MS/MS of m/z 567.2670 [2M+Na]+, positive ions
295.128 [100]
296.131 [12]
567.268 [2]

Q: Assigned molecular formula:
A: C13H16N6O
Q: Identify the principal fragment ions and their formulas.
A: 295.128 C13H16N6NaO+
Q: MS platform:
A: Bruker timsTOF Pro 2
Q: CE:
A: 20 eV
Q: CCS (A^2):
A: 245.5
